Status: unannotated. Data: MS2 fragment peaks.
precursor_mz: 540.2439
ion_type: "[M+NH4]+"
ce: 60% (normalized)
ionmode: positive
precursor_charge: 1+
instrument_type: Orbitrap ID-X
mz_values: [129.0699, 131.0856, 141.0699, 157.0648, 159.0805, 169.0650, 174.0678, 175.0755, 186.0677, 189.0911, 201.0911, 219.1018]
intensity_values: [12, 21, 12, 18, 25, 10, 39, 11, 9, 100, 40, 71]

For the [M+NH4]+ case the neutral comes to 540.2439 - 18.0338 = 522.2101 Da.
Considering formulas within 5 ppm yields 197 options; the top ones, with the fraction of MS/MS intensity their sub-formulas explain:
C26H34O11 -0.1 ppm, 100%
C20H27FN10O6 +0.3 ppm, 100%
C29H37Cl2FO3 -0.6 ppm, 100%
C21H31N8O6P -0.7 ppm, 100%
C22H31ClN8O5 -1.0 ppm, 100%
Tie-break: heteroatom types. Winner C26H34O11 (-0.1 ppm, RDBE 10); runner-up C20H27FN10O6 needs more element kinds.
Reading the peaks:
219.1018 C13H15O3+, loss of C13H23NO8
201.0911 C13H13O2+, loss of C13H25NO9
189.0911 C12H13O2+, loss of C14H25NO9
175.0755 C11H11O2+, loss of C15H27NO9
174.0678 C11H10O2+, loss of C15H28NO9
169.0650 C12H9O+, loss of C14H29NO10
159.0805 C11H11O+, loss of C15H27NO10
157.0648 C11H9O+, loss of C15H29NO10
129.0699 C10H9+, loss of C16H29NO11
NP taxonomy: Shikimates and Phenylpropanoids; Lignans; Arylnaphthalene and aryltetralin lignans
Organisms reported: Sedum sarmentosum, Eucalyptus globulus, Myrsine seguinii and others
These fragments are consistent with Isolariciresinol 9'-O-glucoside, C26H34O11 (C1(COC2OC(CO)C(O)C(O)C2O)C(CO)Cc2cc(OC)c(O)cc2C1c1ccc(O)c(OC)c1).
Heads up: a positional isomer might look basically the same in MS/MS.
